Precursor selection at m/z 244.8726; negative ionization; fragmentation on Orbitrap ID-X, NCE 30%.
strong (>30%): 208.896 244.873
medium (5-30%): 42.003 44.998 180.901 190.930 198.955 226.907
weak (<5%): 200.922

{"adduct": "[M-H]-", "formula": "C6H2Cl4O2", "fragments": "180.901 C5Cl3O-", "class": "Phenols / Benzenediols", "smiles": "Oc1c(O)c(Cl)c(Cl)c(Cl)c1Cl", "name": "Tetrachlorocatechol"}
